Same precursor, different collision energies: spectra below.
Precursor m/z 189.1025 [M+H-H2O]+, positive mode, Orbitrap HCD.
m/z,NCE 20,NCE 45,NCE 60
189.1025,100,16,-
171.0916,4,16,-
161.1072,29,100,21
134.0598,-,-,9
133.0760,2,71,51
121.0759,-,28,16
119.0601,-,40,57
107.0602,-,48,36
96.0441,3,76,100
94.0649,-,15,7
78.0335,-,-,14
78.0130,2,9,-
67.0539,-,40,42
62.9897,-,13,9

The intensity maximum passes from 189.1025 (C11H13N2O+) at low energy to 96.0441 (C5H6NO+) at high energy.
Formula	C11H14N2O2
Smiles	O=C(O)C1CCCN(c2ccccn2)C1
